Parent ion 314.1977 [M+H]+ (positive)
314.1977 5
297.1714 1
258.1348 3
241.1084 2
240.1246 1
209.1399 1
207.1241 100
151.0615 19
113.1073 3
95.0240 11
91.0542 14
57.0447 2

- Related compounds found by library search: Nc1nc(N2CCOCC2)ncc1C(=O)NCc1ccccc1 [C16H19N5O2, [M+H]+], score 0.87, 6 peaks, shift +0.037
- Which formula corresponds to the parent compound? C17H23N5O
- formula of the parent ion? C17H24N5O+
- What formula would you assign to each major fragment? 258.1348 C13H16N5O+; 207.1241 C10H15N4O+; 151.0615 C6H7N4O+; 91.0542 C7H7+
- List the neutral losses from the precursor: C4H8 (butene) to 258.1348
- Motif-indicating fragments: 91.0542 = benzyl/tropylium
- Degrees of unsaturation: 9
- Which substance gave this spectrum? 4-AMINO-N-BENZYL-2-[BUTYL(METHYL)AMINO]PYRIMIDINE-5-CARBOXAMIDE
- Structure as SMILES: CCCCN(C)c1ncc(C(=O)NCc2ccccc2)c(N)n1
- Instrument: Orbitrap ID-X
- Collision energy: 45% (normalized)
